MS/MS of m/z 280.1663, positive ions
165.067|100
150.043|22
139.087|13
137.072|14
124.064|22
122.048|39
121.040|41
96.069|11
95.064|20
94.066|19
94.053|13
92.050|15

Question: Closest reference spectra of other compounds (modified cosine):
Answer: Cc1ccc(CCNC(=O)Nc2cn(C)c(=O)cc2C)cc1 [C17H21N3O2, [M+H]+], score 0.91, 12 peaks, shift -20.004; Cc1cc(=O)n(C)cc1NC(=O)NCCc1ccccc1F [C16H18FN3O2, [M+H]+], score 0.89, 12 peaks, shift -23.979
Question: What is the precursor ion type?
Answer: [M+H]+
Question: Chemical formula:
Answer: C14H21N3O3
Question: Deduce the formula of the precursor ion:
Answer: C14H22N3O3+
Question: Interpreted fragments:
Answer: 165.067 C8H9N2O2+, 150.043 C7H6N2O2+, 137.072 C7H9N2O+, 124.064 C6H8N2O+, 122.048 C6H6N2O+, 121.040 C6H5N2O+, 94.066 C6H8N+, 92.050 C6H6N+
Question: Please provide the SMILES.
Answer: Cc1cc(=O)n(C)cc1NC(=O)NC(C)C1CCCO1
Question: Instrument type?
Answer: Bruker timsTOF Pro 2
Question: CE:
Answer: 60 eV
Question: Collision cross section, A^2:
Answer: 166.4
